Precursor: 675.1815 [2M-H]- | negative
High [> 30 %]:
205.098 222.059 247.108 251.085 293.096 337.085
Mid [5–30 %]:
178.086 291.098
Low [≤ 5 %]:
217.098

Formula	C15H18N2O5S
Rdbe	8
Groups	carboxylic acid, amide, methoxy, thioether, benzene ring
Smiles	COc1ccc(CNC(=O)C2CSCN2C(C)=O)cc1C(=O)O
Instrument	Bruker timsTOF Pro 2
Collision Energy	40 eV
Ccs	257.4
